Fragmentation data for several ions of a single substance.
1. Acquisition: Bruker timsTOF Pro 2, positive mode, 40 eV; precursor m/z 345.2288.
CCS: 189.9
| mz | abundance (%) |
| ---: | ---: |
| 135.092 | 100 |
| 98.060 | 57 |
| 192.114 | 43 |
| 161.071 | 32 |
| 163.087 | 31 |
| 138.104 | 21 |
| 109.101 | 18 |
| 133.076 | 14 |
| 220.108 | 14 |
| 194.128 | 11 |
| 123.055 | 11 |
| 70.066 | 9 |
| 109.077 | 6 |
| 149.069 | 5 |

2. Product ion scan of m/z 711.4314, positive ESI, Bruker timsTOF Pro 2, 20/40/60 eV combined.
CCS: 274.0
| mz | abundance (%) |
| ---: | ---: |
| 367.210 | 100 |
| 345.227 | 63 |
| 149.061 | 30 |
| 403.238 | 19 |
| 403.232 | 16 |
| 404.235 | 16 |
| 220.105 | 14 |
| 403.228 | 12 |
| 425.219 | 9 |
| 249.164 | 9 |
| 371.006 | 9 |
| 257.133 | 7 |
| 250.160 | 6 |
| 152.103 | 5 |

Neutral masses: 344.2215 from 345.2288 as [M+H]+; 344.2211 from 711.4314 as [2M+Na]+.
Formula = C19H28N4O2
Fragments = from the [2M+Na]+ precursor, 367.210 C19H28N4NaO2+, 149.061 C9H9O2+
Smiles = Cc1c(C2C(C(=O)NCCC3=CCCCC3)CC(=O)N2C)cnn1C
